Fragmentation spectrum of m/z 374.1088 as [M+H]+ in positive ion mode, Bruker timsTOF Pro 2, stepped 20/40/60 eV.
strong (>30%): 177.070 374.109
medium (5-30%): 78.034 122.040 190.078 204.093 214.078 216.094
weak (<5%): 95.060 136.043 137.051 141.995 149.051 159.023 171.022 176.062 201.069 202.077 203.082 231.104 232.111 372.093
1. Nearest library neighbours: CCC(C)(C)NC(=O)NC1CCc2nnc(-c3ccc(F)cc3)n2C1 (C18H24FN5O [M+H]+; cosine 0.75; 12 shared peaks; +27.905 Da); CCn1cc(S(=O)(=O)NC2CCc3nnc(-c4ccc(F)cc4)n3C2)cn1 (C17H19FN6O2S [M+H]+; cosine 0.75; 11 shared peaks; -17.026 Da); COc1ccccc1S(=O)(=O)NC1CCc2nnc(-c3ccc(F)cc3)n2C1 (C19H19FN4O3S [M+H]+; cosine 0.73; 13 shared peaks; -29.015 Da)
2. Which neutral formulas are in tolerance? C13H19ClF3N3O4 (-0.3 ppm), C8H16F5N5O6 (-1.5 ppm), C11H15F4N5O5 (+1.6 ppm), C17H16FN5O2S (+1.7 ppm), C10H21Cl2N7O4 (-4.5 ppm); 116 CHNOPSFCl formulas within 10 ppm
3. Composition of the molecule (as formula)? C17H16FN5O2S
4. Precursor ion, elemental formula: C17H17FN5O2S+
5. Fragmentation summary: 216.094 C12H11FN3+, 214.078 C12H9FN3+, 190.078 C10H9FN3+, 78.034 C5H4N+
6. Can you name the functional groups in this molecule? sulfonamide, benzene ring, pyridine, aryl fluoride
7. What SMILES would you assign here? O=S(=O)(NC1CCc2nnc(-c3ccc(F)cc3)n2C1)c1cccnc1
8. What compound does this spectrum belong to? N-[3-(4-fluorophenyl)-5H,6H,7H,8H-[1,2,4]triazolo[4,3-a]pyridin-6-yl]pyridine-3-sulfonamide
